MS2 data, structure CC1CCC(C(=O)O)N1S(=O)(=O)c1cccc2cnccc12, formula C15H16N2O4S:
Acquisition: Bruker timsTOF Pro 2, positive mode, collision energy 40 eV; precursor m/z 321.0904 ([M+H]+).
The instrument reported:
strong (>30%): 129.0581 [C9H7N+] 130.0653 [C9H8N+] 146.0606
medium (5-30%): 82.0661 [C5H8N+] 128.0713 [C6H10NO2+] 145.0531 194.0281 [C9H8NO2S+] 209.0387 [C9H9N2O2S+]
